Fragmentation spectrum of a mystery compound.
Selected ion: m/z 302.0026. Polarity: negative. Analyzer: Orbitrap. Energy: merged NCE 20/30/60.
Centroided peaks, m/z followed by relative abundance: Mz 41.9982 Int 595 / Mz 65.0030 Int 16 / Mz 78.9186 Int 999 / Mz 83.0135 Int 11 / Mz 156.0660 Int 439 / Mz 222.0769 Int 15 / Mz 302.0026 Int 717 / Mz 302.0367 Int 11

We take [M-H]-, so the intact neutral weighs 302.0026 + 1.0073 = 303.0099 Da.
Allowing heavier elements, C11H14BrNO4 fits at -2.5 ppm (RDBE 5).
Taking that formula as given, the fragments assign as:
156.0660 C7H10NO3-, loss of C4H3BrO
78.9186 Br-, loss of C11H13NO4; bromide
41.9982 CNO-, loss of C10H13BrO3; cyanate
Fragment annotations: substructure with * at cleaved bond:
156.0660 *C(=O)NCC1(O)CCOCC1
Final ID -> C1CC(O)(CNC(=O)c2ccc(Br)o2)CCO1 | C11H14BrNO4
